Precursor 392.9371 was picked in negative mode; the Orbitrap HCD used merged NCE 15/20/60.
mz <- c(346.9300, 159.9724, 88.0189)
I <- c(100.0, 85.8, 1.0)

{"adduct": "[M+HCOO]-", "formula": "C13H8Cl4N2O", "groups": "urea; benzene ring; aryl chloride", "smiles": "O=C(Nc1cc(Cl)cc(Cl)c1)Nc1cc(Cl)cc(Cl)c1", "name": "1,3-bis(3,5-dichlorophenyl)urea"}
